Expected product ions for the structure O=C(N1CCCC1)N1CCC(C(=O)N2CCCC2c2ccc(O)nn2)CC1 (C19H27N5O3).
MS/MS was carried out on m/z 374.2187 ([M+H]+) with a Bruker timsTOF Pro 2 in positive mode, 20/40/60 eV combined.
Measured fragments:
97.0406	2	C4H5N2O+
98.0609	16	C5H8NO+
110.0612	4	C6H8NO+
112.0769	8	C6H10NO+
134.0482	6
147.0561	12	C8H7N2O+
149.0718	56	C8H9N2O+
166.0981	17	C8H12N3O+
192.0776	32	C9H10N3O2+
209.1290	15	C11H17N2O2+
234.0869	2
259.1565	9	C14H19N4O+
260.1393	4	C14H18N3O2+
263.1513	2	C13H19N4O2+
303.1462	94	C15H19N4O3+
374.2193	100	C19H28N5O3+
